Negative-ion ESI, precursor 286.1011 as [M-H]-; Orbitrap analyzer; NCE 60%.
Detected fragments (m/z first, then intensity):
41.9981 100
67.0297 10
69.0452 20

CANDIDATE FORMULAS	C12H15F2N3O3 (+0.8 ppm), C7H19ClFN7S (-4.0 ppm), C9H22ClN3O3S (+4.7 ppm), C10H20F2NO4P (-5.0 ppm); 16 CHNOPSFCl formulas within 5 ppm
FORMULA	C12H15F2N3O3
GROUPS	carboxylic acid, amide, pyrazole
SMILES	O=C(O)Cn1cc(NC(=O)C2CCC(F)(F)CC2)cn1
